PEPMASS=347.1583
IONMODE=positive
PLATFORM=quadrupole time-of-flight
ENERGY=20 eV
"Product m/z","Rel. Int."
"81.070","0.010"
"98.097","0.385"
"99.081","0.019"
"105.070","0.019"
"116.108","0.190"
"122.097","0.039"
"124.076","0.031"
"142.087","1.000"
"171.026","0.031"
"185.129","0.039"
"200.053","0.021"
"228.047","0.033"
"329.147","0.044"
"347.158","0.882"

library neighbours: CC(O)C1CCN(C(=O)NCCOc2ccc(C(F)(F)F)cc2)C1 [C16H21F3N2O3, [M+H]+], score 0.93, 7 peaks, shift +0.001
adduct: [M+H]+
neutral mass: 346.1504
candidate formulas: C16H21F3N2O3 (+1.7 ppm), C24H23Cl (+6.3 ppm), C21H21F3O (-9.9 ppm); 65 CHNOPSFCl formulas within 10 ppm
formula: C16H21F3N2O3
precursor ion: C16H22F3N2O3+
smiles: CC(O)C1CCN(C(=O)NCCOc2cccc(C(F)(F)F)c2)C1
